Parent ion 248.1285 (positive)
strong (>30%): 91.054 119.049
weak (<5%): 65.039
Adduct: [M+H]+
Formula: C14H17NO3
Fragments: 119.049 C8H7O+; 91.054 C7H7+
Groups: ester; amide; methoxy; benzene ring; pyrrolidine
Smiles: COC(=O)C1CCCN1C(=O)c1cccc(C)c1
Instrument: Bruker timsTOF Pro 2
Collision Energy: 40 eV
Ccs: 154.7
